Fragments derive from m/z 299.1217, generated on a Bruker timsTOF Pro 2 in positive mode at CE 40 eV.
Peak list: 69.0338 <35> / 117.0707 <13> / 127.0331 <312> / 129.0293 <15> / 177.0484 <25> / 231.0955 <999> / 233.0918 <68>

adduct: [M+H]+
candidate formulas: C17H18N2OS (+1.5 ppm), C16H20ClFO2 (+2.8 ppm), C13H18N2O6 (-6.9 ppm), C9H14F4N6O (-7.0 ppm), C8H17F2N6O2P (+8.6 ppm); 39 CHNOPSFCl formulas within 10 ppm
formula: C17H18N2OS
smiles: c1ccc(C2CCc3nc(NC(=O)C4CC4)sc3C2)cc1
